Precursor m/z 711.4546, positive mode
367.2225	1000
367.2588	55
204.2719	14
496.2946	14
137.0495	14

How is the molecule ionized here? [2M+Na]+. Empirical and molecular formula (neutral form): C18H28N6O. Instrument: Bruker timsTOF Pro 2. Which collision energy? 60 eV. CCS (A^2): 274.1.
